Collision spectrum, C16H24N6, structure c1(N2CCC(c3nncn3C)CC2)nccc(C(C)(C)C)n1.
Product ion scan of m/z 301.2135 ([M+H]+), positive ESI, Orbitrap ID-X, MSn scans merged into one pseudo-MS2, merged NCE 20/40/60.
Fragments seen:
84.056 ... 0.02, 110.071 ... 0.04, 124.087 ... 0.18, 134.071 ... 0.03, 150.103 ... 0.28, 164.118 ... 0.07, 186.103 ... 0.16, 200.118 ... 0.06, 201.126 ... 0.09, 216.150 ... 0.42, 271.167 ... 0.02, 301.214 ... 1.00
